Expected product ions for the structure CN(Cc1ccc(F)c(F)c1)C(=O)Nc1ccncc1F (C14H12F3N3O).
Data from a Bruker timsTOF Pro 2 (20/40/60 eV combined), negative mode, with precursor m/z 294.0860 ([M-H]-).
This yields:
m_z=73.0077 height=5 ion=C6H-
m_z=73.0105 height=8
m_z=89.0139 height=4 ion=C5HN2-
m_z=93.0149 height=48 ion=C6H2F-
m_z=96.0257 height=20 ion=C5H3FN-
m_z=111.0365 height=14 ion=C5H4FN2-
m_z=113.0213 height=100 ion=C6H3F2-
m_z=119.0251 height=16 ion=C6H3N2O-
m_z=137.0154 height=22 ion=C6H2FN2O-
m_z=154.0480 height=4
m_z=160.0511 height=15 ion=C8H6N3O-
m_z=246.0851 height=18 ion=C13H10F2N3-
m_z=259.0561 height=26 ion=C13H7F2N3O-
m_z=274.0796 height=27 ion=C14H10F2N3O-
m_z=294.0863 height=78 ion=C14H11F3N3O-
Collision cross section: 164.3
